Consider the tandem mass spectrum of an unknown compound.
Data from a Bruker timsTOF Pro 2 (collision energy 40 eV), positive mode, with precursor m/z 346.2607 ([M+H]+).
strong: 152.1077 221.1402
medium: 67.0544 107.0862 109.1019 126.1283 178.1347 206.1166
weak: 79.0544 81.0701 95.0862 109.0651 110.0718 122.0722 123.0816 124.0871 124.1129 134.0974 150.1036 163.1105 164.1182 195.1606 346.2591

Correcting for [M+H]+, the parent compound comes out at 346.2607 - 1.0073 = 345.2534 Da.
Searched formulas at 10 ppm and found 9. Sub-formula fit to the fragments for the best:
C19H31N5O +1.6 ppm, 100%
C16H32FN5O2 -1.7 ppm, 46%
C19H39NS2 +3.0 ppm, 60%
C18H35NO5 +5.5 ppm, 60%
Assigning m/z 152.1077 as C9H14NO+ works for C19H31N5O; the same peak has no subformula in C19H39NS2.
Going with C19H31N5O here - most fragments fit it, +1.6 ppm off, RDBE 7.
Product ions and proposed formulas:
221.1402 C11H17N4O+, loss of C8H15N
178.1347 C10H16N3+, loss of C9H16N2O
152.1077 C9H14NO+, loss of C10H18N4
126.1283 C8H16N+, loss of C11H16N4O
109.1019 C8H13+, loss of C11H19N5O
107.0862 C8H11+, loss of C11H21N5O
67.0544 C5H7+, loss of C14H25N5O
For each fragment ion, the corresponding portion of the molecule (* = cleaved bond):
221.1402 *C(=O)NC1CCCN(c2cc(C)nn2C)C1
178.1347 *C1CCCN(c2cc(C)nn2C)C1
152.1077 *C(=O)N1CCC2CCCCC21
126.1283 *N1CCC2CCCCC21
These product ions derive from c1(C)cc(N2CCCC(NC(=O)N3CCC4CCCCC43)C2)n(C)n1, molecular formula C19H31N5O.
This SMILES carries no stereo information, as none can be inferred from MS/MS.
